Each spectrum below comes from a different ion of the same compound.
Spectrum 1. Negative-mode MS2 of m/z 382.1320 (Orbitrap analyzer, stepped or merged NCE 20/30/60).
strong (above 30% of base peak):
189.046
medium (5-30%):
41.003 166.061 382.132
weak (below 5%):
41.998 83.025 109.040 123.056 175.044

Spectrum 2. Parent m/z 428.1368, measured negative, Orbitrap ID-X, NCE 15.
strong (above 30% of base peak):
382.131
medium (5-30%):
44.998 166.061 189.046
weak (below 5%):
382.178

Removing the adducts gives 383.1393 from 382.1320 as [M-H]-; 383.1386 from 428.1368 as [M+HCOO]-.
Question: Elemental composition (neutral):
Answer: C19H18FN5O3
Question: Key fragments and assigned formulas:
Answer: from the [M-H]- precursor, 166.061 C7H8N3O2-; 109.040 C5H5N2O-; 41.003 C2HO-
Question: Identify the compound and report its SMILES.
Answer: c1c(C)ncn(CC(=O)NCCn2nc(-c3ccc(F)cc3)ccc2=O)c1=O
